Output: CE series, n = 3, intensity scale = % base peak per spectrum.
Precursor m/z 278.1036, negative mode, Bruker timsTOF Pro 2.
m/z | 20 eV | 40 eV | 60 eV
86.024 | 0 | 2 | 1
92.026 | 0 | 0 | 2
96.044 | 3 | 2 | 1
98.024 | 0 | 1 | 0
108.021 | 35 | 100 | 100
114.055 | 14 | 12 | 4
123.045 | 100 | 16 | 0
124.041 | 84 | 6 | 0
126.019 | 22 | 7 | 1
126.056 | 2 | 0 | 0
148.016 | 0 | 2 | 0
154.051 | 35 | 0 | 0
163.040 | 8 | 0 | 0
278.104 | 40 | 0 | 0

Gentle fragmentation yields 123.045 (C7H7O2-) as the main ion, while stronger fragmentation makes 108.021 (C6H4O2-) the main ion.
adduct: [M-H]-
fragments: 154.051 C7H8NO3-; 126.019 C5H4NO3-; 124.041 C6H6NO2-; 123.045 C7H7O2-; 114.055 C5H8NO2-; 108.021 C6H4O2-
formula: C14H17NO5
name: 1-[2-(2-methoxyphenoxy)acetamido]cyclobutane-1-carboxylic acid
smiles: c1cccc(OCC(=O)NC2(C(=O)O)CCC2)c1OC
